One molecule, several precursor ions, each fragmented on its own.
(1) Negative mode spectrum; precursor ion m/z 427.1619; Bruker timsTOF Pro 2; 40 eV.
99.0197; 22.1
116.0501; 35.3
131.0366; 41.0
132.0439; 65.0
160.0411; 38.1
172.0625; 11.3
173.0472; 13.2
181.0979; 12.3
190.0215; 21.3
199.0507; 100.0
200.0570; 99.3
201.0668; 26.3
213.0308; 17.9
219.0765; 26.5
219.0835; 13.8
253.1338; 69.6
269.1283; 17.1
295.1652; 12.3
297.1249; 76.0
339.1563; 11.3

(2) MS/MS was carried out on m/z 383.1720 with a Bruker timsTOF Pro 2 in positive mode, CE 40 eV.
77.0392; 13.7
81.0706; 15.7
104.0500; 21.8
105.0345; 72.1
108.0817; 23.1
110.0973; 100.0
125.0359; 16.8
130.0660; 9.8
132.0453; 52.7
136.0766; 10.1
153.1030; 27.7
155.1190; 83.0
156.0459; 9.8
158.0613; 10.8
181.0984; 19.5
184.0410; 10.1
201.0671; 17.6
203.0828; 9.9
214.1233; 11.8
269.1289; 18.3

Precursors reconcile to 382.1637 from 427.1619 as [M+HCOO]-; 382.1647 from 383.1720 as [M+H]+.
Formula: C20H22N4O4
Fragments: from the [M+HCOO]- precursor, 297.1249 C17H17N2O3-, 201.0668 C11H9N2O2-, 199.0507 C11H7N2O2-, 132.0439 C8H6NO-, 116.0501 C8H6N-
Smiles: Cc1noc(-c2ccccc2)c1NC(=O)N1CC(=O)NC(=O)C12CCCCC2
